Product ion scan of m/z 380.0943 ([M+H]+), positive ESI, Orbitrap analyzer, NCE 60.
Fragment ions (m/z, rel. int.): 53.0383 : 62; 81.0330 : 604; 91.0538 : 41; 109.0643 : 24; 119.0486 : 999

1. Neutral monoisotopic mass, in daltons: 379.0878
2. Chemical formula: C21H17NO4S
3. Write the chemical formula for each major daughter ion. 119.0486 C8H7O+; 91.0538 C7H7+; 81.0330 C5H5O+; 53.0383 C4H5+
4. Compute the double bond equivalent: 14
5. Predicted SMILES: Cc1ccc(C(O)=C2C(=O)C(=O)N(Cc3ccco3)C2c2cccs2)cc1
